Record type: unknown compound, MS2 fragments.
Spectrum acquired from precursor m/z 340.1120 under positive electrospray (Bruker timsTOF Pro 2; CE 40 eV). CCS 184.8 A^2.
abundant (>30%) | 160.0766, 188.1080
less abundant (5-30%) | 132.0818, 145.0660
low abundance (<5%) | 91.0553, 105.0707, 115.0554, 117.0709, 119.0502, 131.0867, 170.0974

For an [M+H]+ ion, the uncharged species has mass 340.1120 - 1.0073 = 339.1047 Da.
Accurate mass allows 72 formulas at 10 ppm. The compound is C18H17N3O2S (+1.7 ppm, 12 rings plus double bonds).
Can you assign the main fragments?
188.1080 C12H14NO+, loss of C6H4N2OS
160.0766 C10H10NO+, loss of C8H8N2OS
145.0660 C10H9O+, loss of C8H9N3OS
132.0818 C9H10N+, loss of C9H8N2O2S
131.0867 C10H11+, loss of C8H7N3O2S
117.0709 C9H9+, loss of C9H9N3O2S
Solution: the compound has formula C18H17N3O2S and SMILES c1ccc2c(c1)COC21CCN(Cc2nc(-c3ccsc3)no2)C1.
